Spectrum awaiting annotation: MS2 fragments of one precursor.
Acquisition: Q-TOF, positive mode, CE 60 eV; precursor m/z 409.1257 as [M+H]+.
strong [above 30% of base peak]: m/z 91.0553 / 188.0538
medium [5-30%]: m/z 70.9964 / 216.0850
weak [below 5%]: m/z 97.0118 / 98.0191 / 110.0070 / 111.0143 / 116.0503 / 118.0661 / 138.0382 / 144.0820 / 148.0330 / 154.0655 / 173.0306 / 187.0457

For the [M+H]+ case the neutral comes to 409.1257 - 1.0073 = 408.1184 Da.
Taking C19H24N2O4S2 from the 203 candidates at 10 ppm (+1.7 ppm error, RDBE 9).
Top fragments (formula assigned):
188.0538 C11H10NS+, loss of C8H15NO4S
118.0661 C8H8N+, loss of C11H17NO4S2
111.0143 C5H5NS+, loss of C14H20NO4S
91.0553 C7H7+, loss of C12H18N2O4S2; benzyl/tropylium
70.9964 C3H3S+, loss of C16H22N2O4S
The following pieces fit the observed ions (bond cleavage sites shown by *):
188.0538 *Cc1csc(Cc2ccccc2)n1
111.0143 *Cc1csc(C*)n1
91.0553 *Cc1ccccc1
The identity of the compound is CC(C(=O)NCC1CCCO1)S(=O)(=O)Cc1csc(Cc2ccccc2)n1, formula C19H24N2O4S2.
